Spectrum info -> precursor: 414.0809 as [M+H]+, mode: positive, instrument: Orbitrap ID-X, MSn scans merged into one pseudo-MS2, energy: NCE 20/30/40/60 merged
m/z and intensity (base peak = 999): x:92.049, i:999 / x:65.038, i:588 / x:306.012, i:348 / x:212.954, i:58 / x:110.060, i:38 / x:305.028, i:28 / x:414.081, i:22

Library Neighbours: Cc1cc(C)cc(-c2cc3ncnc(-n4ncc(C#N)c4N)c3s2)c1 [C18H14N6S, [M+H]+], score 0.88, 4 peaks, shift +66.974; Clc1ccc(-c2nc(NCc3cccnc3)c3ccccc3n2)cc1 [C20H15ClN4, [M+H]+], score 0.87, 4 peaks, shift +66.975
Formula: C20H20BrN3O2
Fragments: 306.012 C14H13BrNO2+; 212.954 C8H6BrO2+; 110.060 C6H8NO+; 92.049 C6H6N+
Name: N-[3-bromo-5-methoxy-4-(3-pyridinylmethoxy)benzyl]-N-(2-pyridinylmethyl)amine
Smiles: COc1cc(CNCc2ccccn2)cc(Br)c1OCc1cccnc1
